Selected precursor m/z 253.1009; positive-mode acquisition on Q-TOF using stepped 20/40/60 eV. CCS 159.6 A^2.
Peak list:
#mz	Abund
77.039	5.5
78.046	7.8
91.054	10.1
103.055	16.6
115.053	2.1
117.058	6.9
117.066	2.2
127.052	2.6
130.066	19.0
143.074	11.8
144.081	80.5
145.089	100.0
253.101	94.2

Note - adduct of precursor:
[M+H-CH3OH]+
Formula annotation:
C13H20N2O3S
Predicted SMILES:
COCCN1CCc2ccc(S(=O)(=O)N(C)C)cc21
Assigned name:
1-(2-methoxyethyl)-N,N-dimethyl-2,3-dihydro-1H-indole-6-sulfonamide
